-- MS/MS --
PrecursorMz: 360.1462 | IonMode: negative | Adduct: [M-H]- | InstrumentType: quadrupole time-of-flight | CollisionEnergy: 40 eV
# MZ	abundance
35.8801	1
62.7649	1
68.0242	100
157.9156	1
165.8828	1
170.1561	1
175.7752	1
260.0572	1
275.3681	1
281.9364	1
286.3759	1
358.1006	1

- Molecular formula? C20H19N5O2
- Connectivity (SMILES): c1(Cn2cncn2)ccccc1C(=O)NC1CC(=O)N(c2ccccc2)C1
